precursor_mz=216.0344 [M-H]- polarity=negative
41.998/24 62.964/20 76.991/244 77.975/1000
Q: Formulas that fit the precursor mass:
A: C7H9FN3O2P (+0.2 ppm), C6H5F2N5O2 (+2.5 ppm), C8H11NO4S (+3.7 ppm); 9 CHNOPSFCl formulas within 5 ppm
Q: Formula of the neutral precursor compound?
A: C7H9FN3O2P
Q: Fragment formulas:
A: 76.991 H2N2OP-
Q: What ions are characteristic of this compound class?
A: 41.998 = cyanate
Q: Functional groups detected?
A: amide; benzene ring; aryl fluoride
Q: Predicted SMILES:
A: NP(N)(=O)NC(=O)c1ccc(F)cc1
Q: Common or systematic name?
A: Flurofamide
Q: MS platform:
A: Orbitrap ID-X
Q: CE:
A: NCE 60%
